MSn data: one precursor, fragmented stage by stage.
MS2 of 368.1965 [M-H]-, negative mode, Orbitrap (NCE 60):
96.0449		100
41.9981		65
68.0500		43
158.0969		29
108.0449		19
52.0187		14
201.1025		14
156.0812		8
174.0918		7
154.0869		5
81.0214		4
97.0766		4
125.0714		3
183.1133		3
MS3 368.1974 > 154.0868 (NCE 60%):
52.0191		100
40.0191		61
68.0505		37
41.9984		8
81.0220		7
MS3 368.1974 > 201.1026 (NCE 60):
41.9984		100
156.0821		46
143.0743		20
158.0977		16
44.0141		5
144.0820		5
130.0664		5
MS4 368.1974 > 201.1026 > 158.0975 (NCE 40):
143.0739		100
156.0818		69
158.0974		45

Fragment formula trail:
C21H26N3O3- -(C13H14N2O)-> C8H12NO2-
C21H26N3O3- -(C9H13NO2)-> C12H13N2O- -(CHNO)-> C11H12N-
{"formula": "C21H27N3O3", "smiles": "CCc1cccc2c(CC(=O)N3CCC4(CC3)NC(=O)C(CC)O4)c[nH]c12"}
